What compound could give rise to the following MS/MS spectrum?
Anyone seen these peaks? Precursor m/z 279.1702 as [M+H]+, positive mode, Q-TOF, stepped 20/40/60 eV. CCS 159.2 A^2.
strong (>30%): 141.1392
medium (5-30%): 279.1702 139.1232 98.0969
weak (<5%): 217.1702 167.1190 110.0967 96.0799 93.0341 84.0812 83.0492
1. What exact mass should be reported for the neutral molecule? 278.1630
2. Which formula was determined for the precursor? C15H23N2O3+
3. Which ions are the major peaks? 141.1392 C8H17N2+; 139.1232 C8H15N2+; 98.0969 C6H12N+
4. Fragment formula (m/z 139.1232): C8H15N2+
5. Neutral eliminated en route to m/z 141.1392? C7H6O3
6. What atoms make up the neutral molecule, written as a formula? C15H22N2O3
7. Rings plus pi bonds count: 6
8. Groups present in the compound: carboxylic acid, amide, tertiary amine, piperidine, piperazine
9. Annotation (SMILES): O=C(O)C1(C(=O)N2CCN3CCCCC3C2)CC=CC1
10. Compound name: 1-{octahydro-1H-pyrido[1,2-a]pyrazine-2-carbonyl}cyclopent-3-ene-1-carboxylic acid
